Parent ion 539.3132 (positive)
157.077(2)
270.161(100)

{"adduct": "[2M+H]+", "neutral_mass": "269.1528", "formula": "C16H19N3O", "name": "N-{[4-(1H-imidazol-4-yl)phenyl]methyl}-2-(1-methylcyclopropyl)acetamide", "smiles": "CC1(CC(=O)NCc2ccc(-c3c[nH]cn3)cc2)CC1", "instrument": "Bruker timsTOF Pro 2", "collision_energy": "20 eV", "ccs": "234.1"}
